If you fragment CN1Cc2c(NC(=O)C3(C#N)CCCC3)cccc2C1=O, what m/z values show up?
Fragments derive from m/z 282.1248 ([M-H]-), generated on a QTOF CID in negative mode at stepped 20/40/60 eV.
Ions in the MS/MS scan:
strong (>30%): 94.0669 [C6H8N-] 187.0515 [C10H7N2O2-] 282.1254 [C16H16N3O2-]
medium (5-30%): 66.0355 [C4H4N-] 92.0513 [C6H6N-] 172.0287 [C9H4N2O2-]
CCS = 170.4
